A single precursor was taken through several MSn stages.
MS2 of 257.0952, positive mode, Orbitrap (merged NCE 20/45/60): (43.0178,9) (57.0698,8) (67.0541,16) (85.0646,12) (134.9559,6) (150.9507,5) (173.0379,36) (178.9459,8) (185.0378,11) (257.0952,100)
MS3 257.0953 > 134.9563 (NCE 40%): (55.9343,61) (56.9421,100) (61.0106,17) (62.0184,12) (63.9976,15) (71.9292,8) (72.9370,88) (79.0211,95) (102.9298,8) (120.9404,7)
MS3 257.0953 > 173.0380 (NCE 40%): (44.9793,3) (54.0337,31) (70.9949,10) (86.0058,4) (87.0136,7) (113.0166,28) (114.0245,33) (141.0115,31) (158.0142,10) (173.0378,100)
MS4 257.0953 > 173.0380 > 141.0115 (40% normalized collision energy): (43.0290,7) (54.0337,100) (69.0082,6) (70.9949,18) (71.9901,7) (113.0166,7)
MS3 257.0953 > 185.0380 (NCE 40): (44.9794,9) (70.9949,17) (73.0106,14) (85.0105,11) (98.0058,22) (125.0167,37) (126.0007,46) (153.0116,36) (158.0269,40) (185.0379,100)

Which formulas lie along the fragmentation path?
C11H17N2O3S+ -(C5H8O)-> C6H9N2O2S+ -(CH4O)-> C5H5N2OS+
C11H17N2O3S+ -(C4H8O)-> C7H9N2O2S+
adduct: [M+H]+
formula: C11H16N2O3S
smiles: COC(=O)c1sc(NCC2CCCO2)nc1C
